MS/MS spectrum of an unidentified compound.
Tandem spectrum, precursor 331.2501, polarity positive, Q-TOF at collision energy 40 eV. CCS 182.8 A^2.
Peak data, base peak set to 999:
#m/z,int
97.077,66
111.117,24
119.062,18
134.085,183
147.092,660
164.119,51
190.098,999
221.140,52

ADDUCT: [M+H]+
NEUTRAL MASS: 330.2420
FORMULA: C19H30N4O
RDBE: 7
GROUPS: urea, pyrimidine
SMILES: CC(C1CCCCC1)N(C)C(=O)NCCc1cnc(C2CC2)nc1
NAME: 3-(1-cyclohexylethyl)-1-[2-(2-cyclopropylpyrimidin-5-yl)ethyl]-3-methylurea
